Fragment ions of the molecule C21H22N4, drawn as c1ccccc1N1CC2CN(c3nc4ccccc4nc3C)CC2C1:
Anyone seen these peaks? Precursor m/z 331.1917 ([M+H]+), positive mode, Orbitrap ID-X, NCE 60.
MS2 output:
m_z 106.0648 rel 15
m_z 120.0804 rel 85
m_z 143.0601 rel 33
m_z 145.0757 rel 100
m_z 170.0962 rel 13
m_z 172.0867 rel 34
m_z 172.1119 rel 10
m_z 186.1021 rel 12
